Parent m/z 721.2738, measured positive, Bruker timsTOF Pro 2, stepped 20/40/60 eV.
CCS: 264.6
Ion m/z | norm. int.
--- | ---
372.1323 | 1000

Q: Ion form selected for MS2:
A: [2M+Na]+
Q: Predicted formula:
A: C20H19N3O3
Q: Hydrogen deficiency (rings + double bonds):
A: 13
